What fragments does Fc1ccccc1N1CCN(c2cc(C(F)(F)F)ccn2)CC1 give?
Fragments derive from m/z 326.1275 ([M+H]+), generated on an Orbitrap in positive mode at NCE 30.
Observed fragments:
INTENSE, > 30 %: 189.063 [C8H8F3N2+]
MODERATE, 5–30 %: 138.071 [C8H9FN+]	215.079 [C10H10F3N2+]	326.127 [C16H16F4N3+]
